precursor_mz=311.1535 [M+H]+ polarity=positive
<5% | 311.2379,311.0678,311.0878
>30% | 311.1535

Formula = C14H22N4O2S
Instrument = Orbitrap ID-X
Collision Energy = 20% (normalized)
